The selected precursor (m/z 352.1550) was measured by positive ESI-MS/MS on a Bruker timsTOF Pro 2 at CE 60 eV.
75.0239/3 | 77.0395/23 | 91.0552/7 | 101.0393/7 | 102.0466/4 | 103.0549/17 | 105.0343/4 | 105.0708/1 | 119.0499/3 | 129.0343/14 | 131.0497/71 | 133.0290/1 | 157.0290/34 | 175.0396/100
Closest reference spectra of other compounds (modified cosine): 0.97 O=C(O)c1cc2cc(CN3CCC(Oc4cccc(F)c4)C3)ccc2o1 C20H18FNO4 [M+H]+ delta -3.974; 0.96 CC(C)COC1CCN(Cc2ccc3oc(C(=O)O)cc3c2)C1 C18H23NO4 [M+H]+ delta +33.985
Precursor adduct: [M+H]+
Formulas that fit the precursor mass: C21H21NO4 (+1.9 ppm), C16H22ClN5O2 (+4.3 ppm), C15H23F2NO6 (-4.6 ppm), C12H20F3N7S (+6.9 ppm); 59 CHNOPSFCl formulas within 10 ppm
Proposed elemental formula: C21H21NO4
Parent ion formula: C21H22NO4+
Determine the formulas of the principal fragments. 175.0396 C10H7O3+; 157.0290 C10H5O2+; 131.0497 C9H7O+; 129.0343 C9H5O+; 103.0549 C8H7+; 101.0393 C8H5+; 91.0552 C7H7+; 77.0395 C6H5+
Diagnostic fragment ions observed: 91.0552 = benzyl/tropylium; 77.0395 = phenyl
Can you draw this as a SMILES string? CC1COC(c2ccccc2)CN1Cc1ccc2oc(C(=O)O)cc2c1
